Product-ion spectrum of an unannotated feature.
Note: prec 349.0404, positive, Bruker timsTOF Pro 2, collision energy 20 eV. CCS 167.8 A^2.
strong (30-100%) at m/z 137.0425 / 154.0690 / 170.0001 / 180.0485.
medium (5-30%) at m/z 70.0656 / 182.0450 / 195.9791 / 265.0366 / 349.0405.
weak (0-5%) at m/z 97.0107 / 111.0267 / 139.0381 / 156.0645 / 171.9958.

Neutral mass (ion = [M+H]+): 349.0404 - 1.0073 = 348.0331 Da.
Mass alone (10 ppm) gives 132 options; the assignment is C12H11F3N4OS2, error +1.4 ppm, RDBE 8.
Proposed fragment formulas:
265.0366 C8H8F3N4OS+, loss of C4H4S
195.9791 C4HF3N3OS+, loss of C8H11NS
180.0485 C9H10NOS+, loss of C3H2F3N3S
170.0001 C3H3F3N3S+, loss of C9H9NOS
154.0690 C8H12NS+, loss of C4F3N3OS
137.0425 C8H9S+, loss of C4H3F3N4OS
70.0656 C4H8N+, loss of C8H4F3N3OS2; pyrrolinium (proline/pyrrolidine immonium)
Annotation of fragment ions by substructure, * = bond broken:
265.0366 *C1CCCN1C(=O)Nc1nnc(C(F)(F)F)s1
195.9791 *C(=O)Nc1nnc(C(F)(F)F)s1
180.0485 *C(=O)N1CCCC1c1cccs1
170.0001 *Nc1nnc(C(F)(F)F)s1
Output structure O=C(Nc1nnc(C(F)(F)F)s1)N1CCCC1c1cccs1, formula C12H11F3N4OS2.
Stereochemistry: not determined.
